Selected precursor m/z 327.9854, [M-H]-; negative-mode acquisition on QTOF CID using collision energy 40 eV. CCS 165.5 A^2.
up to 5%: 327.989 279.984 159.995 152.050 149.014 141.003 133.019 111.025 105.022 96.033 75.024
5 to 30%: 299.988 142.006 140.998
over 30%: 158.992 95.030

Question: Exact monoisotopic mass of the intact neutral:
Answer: 328.9925
Question: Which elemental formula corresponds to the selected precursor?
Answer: C13H8ClFNO4S-
Question: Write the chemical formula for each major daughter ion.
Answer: 158.992 C6H4FO2S-, 142.006 C6H5ClNO-, 95.030 C6H4F-
Question: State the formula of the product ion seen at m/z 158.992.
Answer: C6H4FO2S-
Question: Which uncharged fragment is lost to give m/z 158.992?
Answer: C7H4ClNO2
Question: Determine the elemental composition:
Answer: C13H9ClFNO4S
Question: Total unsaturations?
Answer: 9
Question: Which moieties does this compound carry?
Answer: aniline nitrogen; sulfonamide; benzene ring; aryl fluoride; aryl chloride
Question: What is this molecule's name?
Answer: N-(6-chloro-1,3-dioxaindan-5-yl)-2-fluorobenzene-1-sulfonamide
Question: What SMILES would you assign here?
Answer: O=S(=O)(Nc1cc2c(cc1Cl)OCO2)c1ccccc1F
